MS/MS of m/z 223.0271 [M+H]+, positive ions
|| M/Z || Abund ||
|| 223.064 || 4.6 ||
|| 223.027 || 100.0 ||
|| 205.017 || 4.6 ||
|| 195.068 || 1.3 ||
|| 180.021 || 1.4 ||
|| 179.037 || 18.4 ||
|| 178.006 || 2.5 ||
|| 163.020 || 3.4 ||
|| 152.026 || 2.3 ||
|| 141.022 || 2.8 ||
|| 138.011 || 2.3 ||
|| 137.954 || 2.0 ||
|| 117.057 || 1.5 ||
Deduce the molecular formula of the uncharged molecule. C10H7ClN2O2
Composition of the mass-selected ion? C10H8ClN2O2+
Write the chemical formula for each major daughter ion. 205.017 C10H6ClN2O+, 179.037 C9H8ClN2+
Which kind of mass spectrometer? Orbitrap ID-X
CE: NCE 20
